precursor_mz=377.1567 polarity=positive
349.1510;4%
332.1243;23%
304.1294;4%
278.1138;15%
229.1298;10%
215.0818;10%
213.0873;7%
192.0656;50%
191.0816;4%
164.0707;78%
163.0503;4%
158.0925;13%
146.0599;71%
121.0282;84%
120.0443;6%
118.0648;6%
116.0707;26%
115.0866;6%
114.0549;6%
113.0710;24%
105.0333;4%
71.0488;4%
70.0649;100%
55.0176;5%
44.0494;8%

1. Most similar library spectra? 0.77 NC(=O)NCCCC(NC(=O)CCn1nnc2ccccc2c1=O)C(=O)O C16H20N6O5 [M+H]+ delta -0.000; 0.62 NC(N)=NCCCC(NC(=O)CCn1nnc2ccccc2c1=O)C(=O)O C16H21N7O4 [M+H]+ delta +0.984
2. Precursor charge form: [M+H]+
3. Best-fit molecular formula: C16H20N6O5
4. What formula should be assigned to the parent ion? C16H21N6O5+
5. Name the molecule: N~5~-carbamoyl-N~2~-((2S)-2-(4-oxo-1,2,3-benzotriazin-3(4H)-yl)propanoyl)-L-ornithine
6. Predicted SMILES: CC(C(=O)NC(CCCNC(N)=O)C(=O)O)n1nnc2ccccc2c1=O
7. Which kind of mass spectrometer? Orbitrap ID-X
8. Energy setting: NCE 15/20/60 merged
